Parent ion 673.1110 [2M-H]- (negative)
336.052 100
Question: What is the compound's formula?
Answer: C13H14F3NO4S
Question: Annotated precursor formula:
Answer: C26H27F6N2O8S2-
Question: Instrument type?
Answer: Bruker timsTOF Pro 2
Question: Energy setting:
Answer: 20 eV
Question: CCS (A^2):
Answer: 233.1
